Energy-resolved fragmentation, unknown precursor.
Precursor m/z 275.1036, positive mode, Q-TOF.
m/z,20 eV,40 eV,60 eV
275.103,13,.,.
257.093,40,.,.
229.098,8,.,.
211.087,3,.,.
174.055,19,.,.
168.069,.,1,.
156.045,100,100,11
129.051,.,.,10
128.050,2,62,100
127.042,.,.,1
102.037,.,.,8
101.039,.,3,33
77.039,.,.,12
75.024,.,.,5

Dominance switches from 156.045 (C10H6NO+) to 128.050 (C9H6N+) across the collision energy range.
ADDUCT: [M+H]+
FRAGMENTS: 257.093 C14H13N2O3+, 156.045 C10H6NO+, 128.050 C9H6N+, 77.039 C6H5+
FORMULA: C14H14N2O4
SMILES: CC(O)C(NC(=O)c1cccc2cccnc12)C(=O)O
